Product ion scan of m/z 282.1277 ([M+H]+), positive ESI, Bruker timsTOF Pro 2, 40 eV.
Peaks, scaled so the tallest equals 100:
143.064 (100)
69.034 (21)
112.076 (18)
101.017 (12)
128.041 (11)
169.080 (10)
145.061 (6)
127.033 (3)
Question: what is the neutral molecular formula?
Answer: C13H19N3O2S
Question: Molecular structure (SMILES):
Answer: O=C1CC(C)CC(C(=O)Nc2ncc(C(C)C)s2)N1
